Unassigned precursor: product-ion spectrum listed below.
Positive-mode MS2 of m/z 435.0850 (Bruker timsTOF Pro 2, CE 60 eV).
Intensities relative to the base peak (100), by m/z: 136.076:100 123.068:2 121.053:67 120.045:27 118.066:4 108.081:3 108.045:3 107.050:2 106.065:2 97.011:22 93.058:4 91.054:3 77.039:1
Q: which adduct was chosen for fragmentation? [M+H]+
What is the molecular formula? C20H19FN2O4S2
Structural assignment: COc1ccccc1N(CC(=O)NCc1cccs1)S(=O)(=O)c1ccc(F)cc1
